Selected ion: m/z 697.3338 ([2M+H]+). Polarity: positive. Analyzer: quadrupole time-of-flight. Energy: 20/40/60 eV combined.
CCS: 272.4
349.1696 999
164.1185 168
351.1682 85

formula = C17H24N4O2S
groups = sulfonamide, benzene ring
smiles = n1nc2n(c1CN(C)S(=O)(=O)c1ccc(C)cc1)CC(C)(C)CC2
